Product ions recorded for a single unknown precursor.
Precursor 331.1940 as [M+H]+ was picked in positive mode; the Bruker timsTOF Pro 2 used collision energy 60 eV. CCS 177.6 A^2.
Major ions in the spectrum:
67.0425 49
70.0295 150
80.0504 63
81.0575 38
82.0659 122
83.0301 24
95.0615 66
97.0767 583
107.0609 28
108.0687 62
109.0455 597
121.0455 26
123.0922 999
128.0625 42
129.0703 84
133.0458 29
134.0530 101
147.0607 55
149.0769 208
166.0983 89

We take [M+H]+, so the intact neutral weighs 331.1940 - 1.0073 = 330.1867 Da.
10 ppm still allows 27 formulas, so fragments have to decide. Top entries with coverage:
C15H24F2N4O2 0.0 ppm, 95%
C18H23FN4O +3.4 ppm, 100%
C15H27FN4OS -6.8 ppm, 95%
C18H23FN4O accounts for the largest share of fragment intensity and is selected (+3.4 ppm, RDBE 9).
Product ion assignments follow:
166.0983 C8H12N3O+, loss of C10H12FN
149.0769 C10H10F+, loss of C8H14N4O
134.0530 C9H7F+, loss of C9H17N4O
129.0703 C10H9+, loss of C8H15FN4O
123.0922 C7H11N2+, loss of C11H13FN2O
109.0455 C7H6F+, loss of C11H18N4O; fluorobenzyl
97.0767 C5H9N2+, loss of C13H15FN2O
82.0659 C5H8N+, loss of C13H16FN3O
70.0295 C3H4NO+, loss of C15H20FN3
Cleaved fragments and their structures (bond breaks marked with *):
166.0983 *C(=O)NC(C)c1cn(C)nc1C
149.0769 *CCCC(*)c1cccc(F)c1
134.0530 *CCC(*)c1cccc(F)c1
123.0922 *C(C)c1cn(C)nc1C
Spectrum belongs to N-[1-(1,3-dimethyl-1H-pyrazol-4-yl)ethyl]-2-(3-fluorophenyl)pyrrolidine-1-carboxamide (C18H23FN4O); structure given as Cc1nn(C)cc1C(C)NC(=O)N1CCCC1c1cccc(F)c1.
